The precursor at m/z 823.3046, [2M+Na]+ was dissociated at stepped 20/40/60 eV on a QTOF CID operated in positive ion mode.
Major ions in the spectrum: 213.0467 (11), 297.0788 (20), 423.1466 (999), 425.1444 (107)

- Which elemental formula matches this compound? C20H24N4O3S
- Deduce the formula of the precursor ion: C40H48N8NaO6S2+
